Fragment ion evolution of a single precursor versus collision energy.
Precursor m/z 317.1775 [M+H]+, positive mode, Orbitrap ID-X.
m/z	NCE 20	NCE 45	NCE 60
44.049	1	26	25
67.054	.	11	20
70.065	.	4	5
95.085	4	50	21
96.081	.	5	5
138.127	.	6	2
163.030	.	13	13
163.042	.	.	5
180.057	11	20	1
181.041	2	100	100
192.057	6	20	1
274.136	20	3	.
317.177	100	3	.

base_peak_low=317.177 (C17H22FN4O+); base_peak_high=181.041 (C11H5N2O+)
Formula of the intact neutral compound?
C17H21FN4O
Identify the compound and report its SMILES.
CN1CCC2(CCCN2C(=O)c2cc(F)cc3[nH]cnc23)CC1
